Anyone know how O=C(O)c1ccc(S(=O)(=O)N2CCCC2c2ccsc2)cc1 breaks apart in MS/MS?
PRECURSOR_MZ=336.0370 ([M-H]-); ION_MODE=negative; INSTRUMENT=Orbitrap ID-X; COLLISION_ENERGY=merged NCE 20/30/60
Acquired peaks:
63.9619; 19% O2S-
64.9697; 33% HO2S-
82.9955; 11% C4H3S-
123.0270; 52% C7H7S-
139.9932; 37% C6H4O2S-
141.0011; 100% C6H5O2S-
156.0121; 9% C6H6NO2S-
216.0154; 13% C8H10NO2S2-
292.0469; 37% C14H14NO2S2-
336.0367; 56% C15H14NO4S2-
